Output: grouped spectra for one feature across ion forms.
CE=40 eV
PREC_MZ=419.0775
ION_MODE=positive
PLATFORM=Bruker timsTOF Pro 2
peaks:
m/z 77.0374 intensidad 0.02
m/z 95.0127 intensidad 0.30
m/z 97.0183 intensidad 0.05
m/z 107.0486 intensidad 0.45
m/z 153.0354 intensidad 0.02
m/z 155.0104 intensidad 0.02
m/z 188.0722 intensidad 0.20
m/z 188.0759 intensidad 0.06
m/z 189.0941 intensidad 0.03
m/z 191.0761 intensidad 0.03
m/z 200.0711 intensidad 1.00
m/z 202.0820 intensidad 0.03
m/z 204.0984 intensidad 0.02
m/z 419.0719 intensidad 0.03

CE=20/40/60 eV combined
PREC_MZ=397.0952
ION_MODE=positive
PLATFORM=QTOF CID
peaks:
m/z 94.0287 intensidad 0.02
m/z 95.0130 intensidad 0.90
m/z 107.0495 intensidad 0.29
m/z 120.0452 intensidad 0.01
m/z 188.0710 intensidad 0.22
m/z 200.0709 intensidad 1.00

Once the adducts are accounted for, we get 396.0883 from 419.0775 as [M+Na]+; 396.0879 from 397.0952 as [M+H]+.
- Identify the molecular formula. C21H17ClN2O4
- Identify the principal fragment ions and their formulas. from the [M+Na]+ precursor, 200.0711 C12H10NO2+, 188.0722 C11H10NO2+, 107.0486 C7H7O+, 95.0127 C5H3O2+
- What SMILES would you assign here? O=C(Nc1ccc(CNC(=O)C2Cc3cc(Cl)ccc3O2)cc1)c1ccco1
